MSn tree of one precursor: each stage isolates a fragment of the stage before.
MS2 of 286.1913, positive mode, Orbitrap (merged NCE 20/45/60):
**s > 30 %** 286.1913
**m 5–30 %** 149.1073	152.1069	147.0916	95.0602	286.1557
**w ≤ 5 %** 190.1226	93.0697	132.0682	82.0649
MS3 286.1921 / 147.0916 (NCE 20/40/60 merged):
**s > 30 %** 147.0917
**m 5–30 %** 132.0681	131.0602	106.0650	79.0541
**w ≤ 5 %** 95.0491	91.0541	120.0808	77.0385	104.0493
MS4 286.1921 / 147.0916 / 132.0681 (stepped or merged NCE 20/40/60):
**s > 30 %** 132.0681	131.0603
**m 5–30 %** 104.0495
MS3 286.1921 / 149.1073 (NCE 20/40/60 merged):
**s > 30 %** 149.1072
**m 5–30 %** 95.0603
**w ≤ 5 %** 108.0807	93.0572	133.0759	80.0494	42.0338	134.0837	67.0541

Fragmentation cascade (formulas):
C17H24N3O+, minus C8H13NO gives C9H11N2+, minus CH3 gives C8H8N2+
C17H24N3O+, minus C8H11NO gives C9H13N2+
Adduct: [M+H-H2O]+
Formula: C17H25N3O2
Smiles: C1COC(c2ccnn2C)C1CN1CC2CC3CC2C1C3O
